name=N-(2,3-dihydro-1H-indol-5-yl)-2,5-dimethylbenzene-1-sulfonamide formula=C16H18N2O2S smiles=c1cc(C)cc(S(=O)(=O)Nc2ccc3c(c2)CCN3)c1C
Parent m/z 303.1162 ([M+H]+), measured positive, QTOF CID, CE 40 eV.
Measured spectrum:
107.0736, 100 <C7H9N+>
134.0843, 76 <C8H10N2+>
133.0767, 43 <C8H9N2+>
106.0657, 22 <C7H8N+>
116.0504, 2 <C8H6N+>
